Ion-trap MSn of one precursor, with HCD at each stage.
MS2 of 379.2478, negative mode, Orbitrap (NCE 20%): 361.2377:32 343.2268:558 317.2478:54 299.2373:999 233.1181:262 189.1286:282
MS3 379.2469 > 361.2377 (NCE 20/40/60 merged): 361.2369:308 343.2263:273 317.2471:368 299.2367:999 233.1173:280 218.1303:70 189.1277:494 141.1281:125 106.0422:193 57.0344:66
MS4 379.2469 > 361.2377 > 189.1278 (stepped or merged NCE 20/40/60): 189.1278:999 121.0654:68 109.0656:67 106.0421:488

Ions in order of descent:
C22H35O5- -(H2O)-> C22H33O4- -(C9H16O3)-> C13H17O-
In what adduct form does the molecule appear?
[M-H]-
Predicted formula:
C22H36O5
Annotated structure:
CCCCC(C)CC(O)C=CC1C(O)CC(=O)C1CCCCC=CC(=O)O
Identified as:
Limaprost
